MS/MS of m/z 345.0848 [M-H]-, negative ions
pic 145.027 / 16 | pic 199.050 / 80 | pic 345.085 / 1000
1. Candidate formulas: C12H23FO6S2 (+0.2 ppm), C18H13F3N2O2 (-2.4 ppm), C13H19N2O7P (-2.6 ppm), C14H19ClN2O6 (-3.1 ppm), C13H25ClFO3PS (-4.0 ppm); 50 CHNOPSFCl formulas within 5 ppm
2. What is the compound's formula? C18H13F3N2O2
3. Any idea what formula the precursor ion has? C18H12F3N2O2-
4. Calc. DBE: 12
5. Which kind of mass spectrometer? Orbitrap ID-X
6. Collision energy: NCE 20%
